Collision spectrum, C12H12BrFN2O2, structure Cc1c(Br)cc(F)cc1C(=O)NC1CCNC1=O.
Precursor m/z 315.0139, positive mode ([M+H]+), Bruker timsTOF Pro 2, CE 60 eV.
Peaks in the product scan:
large (over 30%): 107.0295 [C7H4F+], 108.0373 [C7H5F+], 186.9559 [C7H5BrF+]
medium (5 to 30%): 214.9505 [C8H5BrFO+]
Ion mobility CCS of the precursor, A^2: 162.5
